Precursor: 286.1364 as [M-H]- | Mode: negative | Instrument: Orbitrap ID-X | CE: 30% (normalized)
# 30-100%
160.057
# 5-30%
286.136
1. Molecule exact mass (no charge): 287.1434
2. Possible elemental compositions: C16H18FN3O (+1.0 ppm), C14H23FNO2P (-4.8 ppm), C19H17N3 (+5.0 ppm); 7 CHNOPSFCl formulas within 5 ppm
3. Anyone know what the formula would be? C16H18FN3O
4. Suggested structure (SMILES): NC(CNC(=O)c1c[nH]cc1-c1ccc(F)cc1)C1CC1
